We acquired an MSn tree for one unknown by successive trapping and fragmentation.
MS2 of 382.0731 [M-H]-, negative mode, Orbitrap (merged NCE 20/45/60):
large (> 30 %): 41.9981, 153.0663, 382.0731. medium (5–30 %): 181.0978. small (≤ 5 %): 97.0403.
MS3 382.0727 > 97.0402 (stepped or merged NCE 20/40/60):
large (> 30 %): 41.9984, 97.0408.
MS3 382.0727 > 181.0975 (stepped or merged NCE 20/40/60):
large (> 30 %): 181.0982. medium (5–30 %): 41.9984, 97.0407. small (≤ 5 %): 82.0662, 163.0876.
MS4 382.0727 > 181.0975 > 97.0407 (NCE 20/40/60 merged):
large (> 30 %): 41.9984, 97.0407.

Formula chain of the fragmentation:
C17H18Cl2N3O3- -(C13H13Cl2NO2)-> C4H5N2O-
C17H18Cl2N3O3- -(C8H5Cl2NO)-> C9H13N2O2- -(C5H8O)-> C4H5N2O-
formula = C17H19Cl2N3O3
smiles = CC(C(=O)NCc1ccc(Cl)cc1Cl)N1C(=O)NC2(CCCC2)C1=O
